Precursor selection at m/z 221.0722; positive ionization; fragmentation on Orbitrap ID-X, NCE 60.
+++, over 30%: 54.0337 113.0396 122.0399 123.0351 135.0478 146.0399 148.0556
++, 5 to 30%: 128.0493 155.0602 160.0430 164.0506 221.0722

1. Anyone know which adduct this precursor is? [M+H]+
2. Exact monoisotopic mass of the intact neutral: 220.0648
3. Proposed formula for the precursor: C11H10FN2O2+
4. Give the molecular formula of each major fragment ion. 160.0430 C9H5FN2+; 155.0602 C10H7N2+; 146.0399 C9H5FN+
5. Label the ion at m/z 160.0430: C9H5FN2+
6. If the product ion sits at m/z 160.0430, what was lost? C2H5O2
7. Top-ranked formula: C11H9FN2O2
8. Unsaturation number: 8
9. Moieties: carboxylic acid; benzene ring; pyrazole; aryl fluoride
10. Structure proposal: Cc1cn(-c2ccc(F)cc2)nc1C(=O)O
11. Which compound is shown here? 1-(4-fluorophenyl)-4-methyl-1H-pyrazole-3-carboxylic acid
